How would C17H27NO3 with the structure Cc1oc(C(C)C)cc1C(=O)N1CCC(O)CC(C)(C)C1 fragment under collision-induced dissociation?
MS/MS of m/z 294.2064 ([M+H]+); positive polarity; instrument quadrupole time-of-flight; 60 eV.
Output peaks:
# Peak m/z	Int.
77.0392	27
79.0545	72
81.0703	100
82.0654	7
91.0549	13
94.0414	10
95.0857	4
96.0796	5
103.0543	12
105.0702	53
109.0286	21
109.0659	20
109.0999	3
110.0954	4
151.0758	58
CCS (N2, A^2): 252.3
